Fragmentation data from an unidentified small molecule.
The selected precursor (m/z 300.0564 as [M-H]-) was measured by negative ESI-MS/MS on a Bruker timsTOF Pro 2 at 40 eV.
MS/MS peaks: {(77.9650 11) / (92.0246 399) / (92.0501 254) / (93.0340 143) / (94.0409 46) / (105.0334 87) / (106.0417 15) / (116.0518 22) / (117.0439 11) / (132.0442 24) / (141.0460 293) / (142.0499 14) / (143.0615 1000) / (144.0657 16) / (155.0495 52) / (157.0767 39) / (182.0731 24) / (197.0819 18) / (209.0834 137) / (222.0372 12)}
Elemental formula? C13H11N5O2S
SMILES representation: O=S(=O)(Nc1ncccn1)c1cnn(-c2ccccc2)c1
Proper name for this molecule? 1-phenyl-N-(pyrimidin-2-yl)-1H-pyrazole-4-sulfonamide
